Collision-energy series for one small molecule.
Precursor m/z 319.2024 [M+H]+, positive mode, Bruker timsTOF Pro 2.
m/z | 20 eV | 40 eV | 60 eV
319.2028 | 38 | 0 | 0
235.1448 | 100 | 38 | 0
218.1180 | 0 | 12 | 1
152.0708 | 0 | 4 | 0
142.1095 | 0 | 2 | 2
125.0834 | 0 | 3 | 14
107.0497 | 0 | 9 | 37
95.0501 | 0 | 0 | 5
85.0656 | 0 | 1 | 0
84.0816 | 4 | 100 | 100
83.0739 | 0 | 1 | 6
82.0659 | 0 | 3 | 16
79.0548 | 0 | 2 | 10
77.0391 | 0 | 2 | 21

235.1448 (C13H19N2O2+) dominates at low energy and 84.0816 (C5H10N+) at high energy.
Which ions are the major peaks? 235.1448 C13H19N2O2+, 218.1180 C13H16NO2+, 125.0834 C7H11NO+, 107.0497 C7H7O+, 84.0816 C5H10N+, 82.0659 C5H8N+, 79.0548 C6H7+, 77.0391 C6H5+. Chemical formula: C18H26N2O3. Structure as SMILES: CC(C)CC(=O)N1CCC(NC(=O)COc2ccccc2)CC1.
